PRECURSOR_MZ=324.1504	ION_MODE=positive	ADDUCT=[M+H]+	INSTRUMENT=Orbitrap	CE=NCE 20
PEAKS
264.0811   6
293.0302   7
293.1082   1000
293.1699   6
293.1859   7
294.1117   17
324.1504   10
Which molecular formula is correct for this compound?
C19H18FN3O
Give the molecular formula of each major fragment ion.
293.1082 C18H14FN2O+
What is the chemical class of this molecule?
Indoles and derivatives / Indoles
Write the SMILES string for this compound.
CNCc1ccc(-c2[nH]c3cc(F)cc4c3c2CCNC4=O)cc1
Any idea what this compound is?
Rucaparib
